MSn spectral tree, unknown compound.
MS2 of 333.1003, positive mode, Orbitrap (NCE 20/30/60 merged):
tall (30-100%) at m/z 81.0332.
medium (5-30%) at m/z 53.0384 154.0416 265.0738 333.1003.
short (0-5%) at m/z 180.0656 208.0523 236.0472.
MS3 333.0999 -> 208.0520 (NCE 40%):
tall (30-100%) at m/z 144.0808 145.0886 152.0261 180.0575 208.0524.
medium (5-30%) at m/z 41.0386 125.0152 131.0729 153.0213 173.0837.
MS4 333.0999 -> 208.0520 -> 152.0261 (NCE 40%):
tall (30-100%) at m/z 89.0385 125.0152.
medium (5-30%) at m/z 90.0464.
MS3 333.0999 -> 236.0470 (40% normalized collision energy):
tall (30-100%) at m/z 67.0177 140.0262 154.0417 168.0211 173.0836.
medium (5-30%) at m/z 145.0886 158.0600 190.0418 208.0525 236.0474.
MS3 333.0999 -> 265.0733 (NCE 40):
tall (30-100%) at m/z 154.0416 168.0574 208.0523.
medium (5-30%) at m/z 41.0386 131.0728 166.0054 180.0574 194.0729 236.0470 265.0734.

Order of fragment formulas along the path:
C17H18ClN2O3+ -(C6H7NO2)-> C11H11ClNO+ -(C3H4O)-> C8H7ClN+
C17H18ClN2O3+ -(C5H7NO)-> C12H11ClNO2+
C17H18ClN2O3+ -(C4H4O)-> C13H14ClN2O2+
{"adduct": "[M+H]+", "formula": "C17H17ClN2O3", "smiles": "Cc1ccc(N2CC(C(=O)NCc3ccco3)CC2=O)cc1Cl"}
